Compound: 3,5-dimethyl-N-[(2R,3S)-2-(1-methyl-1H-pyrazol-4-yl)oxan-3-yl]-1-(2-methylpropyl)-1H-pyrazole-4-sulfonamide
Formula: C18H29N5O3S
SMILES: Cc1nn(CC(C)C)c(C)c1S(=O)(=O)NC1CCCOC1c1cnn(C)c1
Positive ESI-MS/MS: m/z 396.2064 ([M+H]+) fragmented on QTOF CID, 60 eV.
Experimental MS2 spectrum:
strong (>30%): 95.061 [C5H7N2+] 159.023 109.076 [C6H9N2+] 136.087 [C7H10N3+]
medium (5-30%): 137.095 137.072 [C7H9N2O+] 165.103 [C9H13N2O+] 143.028 [C5H7N2OS+] 151.123 [C9H15N2+] 215.086 111.056 [C5H7N2O+] 97.076 [C5H9N2+] 119.060 [C7H7N2+] 121.076 [C7H9N2+] 94.066 [C6H8N+]
